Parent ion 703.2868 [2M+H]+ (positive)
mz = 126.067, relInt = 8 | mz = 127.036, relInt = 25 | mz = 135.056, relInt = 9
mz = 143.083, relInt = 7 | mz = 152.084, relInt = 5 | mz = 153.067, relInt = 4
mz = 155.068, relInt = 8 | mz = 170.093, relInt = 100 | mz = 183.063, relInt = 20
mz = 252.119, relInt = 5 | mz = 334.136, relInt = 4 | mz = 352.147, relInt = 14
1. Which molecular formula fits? C17H19F2N3O3
2. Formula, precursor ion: C34H39F4N6O6+
3. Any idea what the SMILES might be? O=C(CCCc1cc(F)ccc1F)NC1COCC1Oc1cn[nH]c1
4. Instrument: Bruker timsTOF Pro 2
5. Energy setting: 60 eV
6. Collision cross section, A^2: 247.9
